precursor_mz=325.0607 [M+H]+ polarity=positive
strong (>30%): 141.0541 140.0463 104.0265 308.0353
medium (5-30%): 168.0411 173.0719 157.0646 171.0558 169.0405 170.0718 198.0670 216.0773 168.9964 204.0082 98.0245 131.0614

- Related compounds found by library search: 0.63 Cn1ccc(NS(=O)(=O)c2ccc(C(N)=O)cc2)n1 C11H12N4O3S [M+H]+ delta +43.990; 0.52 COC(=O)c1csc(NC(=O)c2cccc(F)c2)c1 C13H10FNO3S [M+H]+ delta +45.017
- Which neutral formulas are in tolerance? C9H13FN4O6S (-1.7 ppm), C12H12N4O5S (+1.8 ppm), C13H14ClN4O2P (-2.7 ppm), C18H13O4P (-5.3 ppm), C12H13ClN6OS (-8.0 ppm); 100 CHNOPSFCl formulas within 10 ppm
- What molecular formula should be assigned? C12H12N4O5S
- Fragment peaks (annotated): 308.0353 C12H10N3O5S+; 204.0082 C5H6N3O4S+; 168.9964 C7H5O3S+; 140.0463 C5H6N3O2+
- Translate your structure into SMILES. Cn1nc(NS(=O)(=O)c2cccc(C(N)=O)c2)cc1C(=O)O
- Instrument: Bruker timsTOF Pro 2
- Which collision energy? 40 eV
- Collision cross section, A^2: 168.8
